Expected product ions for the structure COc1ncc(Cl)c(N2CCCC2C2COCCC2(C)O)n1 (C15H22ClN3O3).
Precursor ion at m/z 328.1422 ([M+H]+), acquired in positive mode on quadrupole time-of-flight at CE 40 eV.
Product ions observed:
79.0550 : 10 [C6H7+]; 81.0705 : 11 [C6H9+]; 93.0705 : 8 [C7H9+]; 105.0702 : 9 [C8H9+]; 143.0009 : 18 [C5H4ClN2O+]; 160.0274 : 51 [C5H7ClN3O+]; 172.0275 : 100 [C6H7ClN3O+]; 212.0588 : 20 [C9H11ClN3O+]; 230.0695 : 22 [C9H13ClN3O2+]; 240.0902 : 9 [C11H15ClN3O+]; 328.1429 : 11 [C15H23ClN3O3+]
